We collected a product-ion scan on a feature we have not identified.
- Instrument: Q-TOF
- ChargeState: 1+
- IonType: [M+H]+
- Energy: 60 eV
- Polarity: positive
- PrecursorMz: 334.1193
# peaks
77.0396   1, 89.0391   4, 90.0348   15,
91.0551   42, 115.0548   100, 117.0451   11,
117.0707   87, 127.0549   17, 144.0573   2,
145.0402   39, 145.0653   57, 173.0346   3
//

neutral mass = 333.1113
precursor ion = C19H16N3O3+
fragments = 145.0653 C10H9O+; 145.0402 C8H5N2O+; 117.0707 C9H9+; 115.0548 C9H7+; 91.0551 C7H7+
formula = C19H15N3O3
rdbe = 14
groups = amide, benzene ring, furan
smiles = CC(NC(=O)c1n[nH]c2ccccc2c1=O)c1cc2ccccc2o1
